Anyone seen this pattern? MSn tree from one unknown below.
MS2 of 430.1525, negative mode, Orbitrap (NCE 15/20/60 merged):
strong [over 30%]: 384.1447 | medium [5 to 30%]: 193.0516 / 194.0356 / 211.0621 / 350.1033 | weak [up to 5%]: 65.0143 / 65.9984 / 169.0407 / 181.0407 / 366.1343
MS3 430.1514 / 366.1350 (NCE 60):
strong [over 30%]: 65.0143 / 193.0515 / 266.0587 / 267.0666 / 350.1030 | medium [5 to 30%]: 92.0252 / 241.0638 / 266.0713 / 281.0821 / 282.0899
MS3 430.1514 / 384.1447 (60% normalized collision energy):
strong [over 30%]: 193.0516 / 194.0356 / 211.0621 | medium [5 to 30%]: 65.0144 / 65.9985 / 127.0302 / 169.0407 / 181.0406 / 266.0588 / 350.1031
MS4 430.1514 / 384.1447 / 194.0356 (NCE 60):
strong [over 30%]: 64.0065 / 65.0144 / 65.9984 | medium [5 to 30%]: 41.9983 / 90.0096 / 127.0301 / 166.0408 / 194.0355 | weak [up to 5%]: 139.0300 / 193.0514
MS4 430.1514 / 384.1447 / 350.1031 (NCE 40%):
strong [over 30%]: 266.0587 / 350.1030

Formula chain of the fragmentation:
C23H20N5O4-, minus CH4O3 gives C22H16N5O-
C23H20N5O4-, minus CH2O2 gives C22H18N5O2-, minus C11H14N2O gives C11H4N3O-
C23H20N5O4-, minus CH2O2 gives C22H18N5O2-, minus CH6O gives C21H12N5O-
Adduct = [M+HCOO]-
Formula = C22H19N5O2
Smiles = Cc1ccc(C(=O)NC2CC2)cc1-n1ncc(C(=O)c2cccc(C#N)c2)c1N
Name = Acumapimod
